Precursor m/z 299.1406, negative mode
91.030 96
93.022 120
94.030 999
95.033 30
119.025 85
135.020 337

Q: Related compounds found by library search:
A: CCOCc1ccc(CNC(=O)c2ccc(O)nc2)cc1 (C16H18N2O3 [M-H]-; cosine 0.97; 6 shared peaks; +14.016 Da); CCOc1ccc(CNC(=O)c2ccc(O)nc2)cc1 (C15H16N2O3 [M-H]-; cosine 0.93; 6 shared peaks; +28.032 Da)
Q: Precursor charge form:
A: [M-H]-
Q: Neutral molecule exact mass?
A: 300.1474
Q: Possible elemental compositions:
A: C17H20N2O3 (+1.6 ppm), C15H22F2N2S (+2.3 ppm), C14H27ClF2S (-3.8 ppm), C13H26ClFO4 (-8.3 ppm); 33 CHNOPSFCl formulas within 10 ppm
Q: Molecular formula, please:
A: C17H20N2O3
Q: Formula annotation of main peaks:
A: 135.020 C6H3N2O2-, 94.030 C5H4NO-, 93.022 C5H3NO-
Q: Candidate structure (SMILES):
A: CC(C)OCc1ccc(CNC(=O)c2ccc(O)nc2)cc1
Q: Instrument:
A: Bruker timsTOF Pro 2
Q: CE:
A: 60 eV
Q: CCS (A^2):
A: 189.2
